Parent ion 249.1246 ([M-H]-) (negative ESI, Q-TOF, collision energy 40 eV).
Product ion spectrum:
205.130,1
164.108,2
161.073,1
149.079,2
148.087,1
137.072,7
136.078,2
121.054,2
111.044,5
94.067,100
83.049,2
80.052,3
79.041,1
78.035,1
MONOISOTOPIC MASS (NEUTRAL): 250.1317. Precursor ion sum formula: C13H17N2O3-. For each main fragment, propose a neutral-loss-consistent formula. 137.072 C7H9N2O-; 111.044 C6H7O2-; 94.067 C6H8N-; 80.052 C5H6N-. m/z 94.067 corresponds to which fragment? C6H8N-. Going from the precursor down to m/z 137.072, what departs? C6H8O2. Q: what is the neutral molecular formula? C13H18N2O3. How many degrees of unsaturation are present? 6. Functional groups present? carboxylic acid, amide. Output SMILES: Cc1ccc(C(=O)NC(C)(C(=O)O)C2CC2)n1C. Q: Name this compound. 2-cyclopropyl-2-[(1,5-dimethyl-1H-pyrrol-2-yl)formamido]propanoic acid.
